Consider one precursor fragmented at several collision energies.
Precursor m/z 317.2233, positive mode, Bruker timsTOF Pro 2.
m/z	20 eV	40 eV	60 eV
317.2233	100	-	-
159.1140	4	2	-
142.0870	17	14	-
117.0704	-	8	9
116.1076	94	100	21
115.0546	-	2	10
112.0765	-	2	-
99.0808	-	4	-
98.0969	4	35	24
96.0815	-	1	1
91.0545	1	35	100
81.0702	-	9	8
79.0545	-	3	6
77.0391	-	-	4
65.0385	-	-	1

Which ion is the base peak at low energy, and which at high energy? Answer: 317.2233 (C19H29N2O2+) and 91.0545 (C7H7+), respectively.
Question: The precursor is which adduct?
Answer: [M+H]+
Question: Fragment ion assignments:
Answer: 142.0870 C7H12NO2+, 116.1076 C6H14NO+, 115.0546 C9H7+, 98.0969 C6H12N+, 91.0545 C7H7+
Question: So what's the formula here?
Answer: C19H28N2O2
Question: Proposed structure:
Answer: O=C(NCC1(Cc2ccccc2)CCC1)N1CCC(CO)CC1
